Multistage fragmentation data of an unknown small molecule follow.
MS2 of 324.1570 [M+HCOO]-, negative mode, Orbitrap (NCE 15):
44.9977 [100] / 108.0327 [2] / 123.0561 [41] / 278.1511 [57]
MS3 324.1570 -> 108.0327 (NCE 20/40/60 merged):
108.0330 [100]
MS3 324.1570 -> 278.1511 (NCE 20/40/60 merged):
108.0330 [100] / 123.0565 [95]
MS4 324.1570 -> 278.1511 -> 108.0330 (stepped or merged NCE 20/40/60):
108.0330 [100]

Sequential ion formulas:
C15H22N3O5- -(C10H18NO4)-> C5H4N2O-
C15H22N3O5- -(CH2O2)-> C14H20N3O3- -(C9H16NO2)-> C5H4N2O-
Formula	C14H21N3O3
Name	3-(4-ethyloxan-4-yl)-1-(2-methoxypyridin-3-yl)urea
Smiles	CCC1(NC(=O)Nc2cccnc2OC)CCOCC1
